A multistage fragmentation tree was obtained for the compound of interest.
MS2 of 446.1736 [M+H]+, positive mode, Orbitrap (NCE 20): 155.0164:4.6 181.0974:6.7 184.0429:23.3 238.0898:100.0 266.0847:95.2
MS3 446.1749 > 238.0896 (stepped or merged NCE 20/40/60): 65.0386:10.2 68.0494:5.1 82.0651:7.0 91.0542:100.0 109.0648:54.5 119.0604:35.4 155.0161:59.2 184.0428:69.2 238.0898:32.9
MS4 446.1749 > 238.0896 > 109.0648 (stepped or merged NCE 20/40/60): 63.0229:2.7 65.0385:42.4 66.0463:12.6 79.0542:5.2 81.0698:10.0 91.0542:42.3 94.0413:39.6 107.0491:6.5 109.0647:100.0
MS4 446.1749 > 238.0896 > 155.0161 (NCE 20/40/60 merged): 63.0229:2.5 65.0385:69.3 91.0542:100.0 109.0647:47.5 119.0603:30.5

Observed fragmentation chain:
C22H28N3O5S+ -(C10H12N2O3)-> C12H16NO2S+ -(C5H9N)-> C7H7O2S+
Candidate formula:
C22H27N3O5S
Tentative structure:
CCOC(=O)Nc1ccc(NC(=O)C2CCN(S(=O)(=O)c3ccc(C)cc3)CC2)cc1
